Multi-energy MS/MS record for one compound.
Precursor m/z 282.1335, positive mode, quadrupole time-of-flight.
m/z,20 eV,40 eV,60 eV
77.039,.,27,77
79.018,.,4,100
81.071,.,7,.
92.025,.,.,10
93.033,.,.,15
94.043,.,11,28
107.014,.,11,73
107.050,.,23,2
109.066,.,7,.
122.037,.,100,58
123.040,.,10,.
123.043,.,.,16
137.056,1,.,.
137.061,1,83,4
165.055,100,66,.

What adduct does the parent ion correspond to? [M+H]+
What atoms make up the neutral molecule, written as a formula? C14H19NO5
Which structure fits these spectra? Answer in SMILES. CCCOC(=O)CNC(=O)c1cc(OC)cc(OC)c1
